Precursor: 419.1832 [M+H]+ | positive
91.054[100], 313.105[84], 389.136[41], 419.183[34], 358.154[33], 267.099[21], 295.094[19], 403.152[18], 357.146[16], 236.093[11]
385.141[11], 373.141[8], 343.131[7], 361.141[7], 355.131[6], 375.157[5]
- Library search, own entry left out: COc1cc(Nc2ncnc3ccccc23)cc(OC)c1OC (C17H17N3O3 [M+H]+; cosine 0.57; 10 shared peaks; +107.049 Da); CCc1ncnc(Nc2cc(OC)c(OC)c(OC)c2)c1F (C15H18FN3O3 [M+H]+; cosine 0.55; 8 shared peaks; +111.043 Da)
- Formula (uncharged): C22H22N6O3
- Precursor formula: C22H23N6O3+
- What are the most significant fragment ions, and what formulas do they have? 389.136 C20H17N6O3+, 313.105 C14H13N6O3+, 295.094 C14H11N6O2+, 267.099 C13H11N6O+, 91.054 C7H7+
- Give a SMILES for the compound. c1(Nc2nc(NCc3ccccc3)c3nccnc3n2)cc(OC)c(OC)c(OC)c1
- MS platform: Orbitrap ID-X
- CE: NCE 45
